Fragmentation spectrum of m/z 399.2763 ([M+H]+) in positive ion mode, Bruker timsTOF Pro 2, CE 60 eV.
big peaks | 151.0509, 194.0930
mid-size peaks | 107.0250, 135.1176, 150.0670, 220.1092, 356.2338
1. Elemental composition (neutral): C23H34N4O2
2. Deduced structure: C1C2CC3CC(C2)CC1(CCN1CCN(C(=O)c2cn4c(n2)COCC4)CC1)C3
3. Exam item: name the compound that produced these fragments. 1-[2-(adamantan-1-yl)ethyl]-4-{5H,6H,8H-imidazo[2,1-c][1,4]oxazine-2-carbonyl}piperazine
